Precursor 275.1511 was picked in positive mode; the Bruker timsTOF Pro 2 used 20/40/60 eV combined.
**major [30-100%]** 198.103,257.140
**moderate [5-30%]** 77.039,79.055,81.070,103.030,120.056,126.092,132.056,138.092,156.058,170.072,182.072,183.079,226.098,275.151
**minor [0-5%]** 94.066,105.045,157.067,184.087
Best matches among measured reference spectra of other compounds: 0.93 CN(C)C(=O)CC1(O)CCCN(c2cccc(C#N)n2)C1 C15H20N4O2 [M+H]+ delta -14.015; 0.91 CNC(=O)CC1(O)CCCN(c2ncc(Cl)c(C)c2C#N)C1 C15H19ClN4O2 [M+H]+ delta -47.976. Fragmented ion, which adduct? [M+H]+. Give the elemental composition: C14H18N4O2. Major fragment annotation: 257.140 C14H17N4O+, 226.098 C13H12N3O+, 198.103 C12H12N3+, 182.072 C11H8N3+, 138.092 C8H12NO+, 132.056 C7H6N3+, 126.092 C7H12NO+, 103.030 C6H3N2+. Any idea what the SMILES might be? CNC(=O)CC1(O)CCCN(c2cccc(C#N)n2)C1.
